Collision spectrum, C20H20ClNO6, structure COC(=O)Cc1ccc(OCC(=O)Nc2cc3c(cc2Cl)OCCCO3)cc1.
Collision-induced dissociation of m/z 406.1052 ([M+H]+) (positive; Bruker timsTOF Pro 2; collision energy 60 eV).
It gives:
strong (>30%): 89.0388 [C7H5+] 91.0545 [C7H7+] 119.0497 [C8H7O+] 121.0656 [C8H9O+] 148.0400 [C8H6NO2+] 149.0479 [C8H7NO2+] 206.0818 [C11H12NO3+]
medium (5-30%): 120.0465 [C7H6NO+] 121.0527 [C7H7NO+] 136.0399 [C7H6NO2+] 149.0606 [C9H9O2+] 150.0559 [C8H8NO2+] 176.0715 [C10H10NO2+] 177.0644 178.0871 [C10H12NO2+] 205.0740 [C11H11NO3+]
